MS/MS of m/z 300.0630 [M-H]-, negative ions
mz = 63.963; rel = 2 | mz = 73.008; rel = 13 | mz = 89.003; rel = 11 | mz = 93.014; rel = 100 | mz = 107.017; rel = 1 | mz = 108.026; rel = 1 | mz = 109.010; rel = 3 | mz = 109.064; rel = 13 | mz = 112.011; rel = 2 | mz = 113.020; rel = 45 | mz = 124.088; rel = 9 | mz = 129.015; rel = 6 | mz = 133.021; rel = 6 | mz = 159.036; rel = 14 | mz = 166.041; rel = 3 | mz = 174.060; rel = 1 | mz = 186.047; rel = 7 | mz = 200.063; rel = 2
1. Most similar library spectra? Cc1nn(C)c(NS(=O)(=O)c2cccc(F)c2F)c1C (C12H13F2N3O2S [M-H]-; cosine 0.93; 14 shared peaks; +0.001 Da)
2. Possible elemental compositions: C20H9F2N (-0.1 ppm), C12H13F2N3O2S (+2.1 ppm), C13H16ClNO5 (-4.7 ppm), C18H11N3S (+9.7 ppm), C11H15N3O5S (-9.8 ppm); 46 CHNOPSFCl formulas within 10 ppm
3. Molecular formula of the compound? C12H13F2N3O2S
4. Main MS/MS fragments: 124.088 C6H10N3-, 113.020 C6H3F2-, 93.014 C6H2F-, 73.008 C6H-
5. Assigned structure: n1c(C)c(C)c(NS(=O)(=O)c2cc(F)ccc2F)n1C
6. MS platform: Bruker timsTOF Pro 2
7. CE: 60 eV
8. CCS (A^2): 159.5
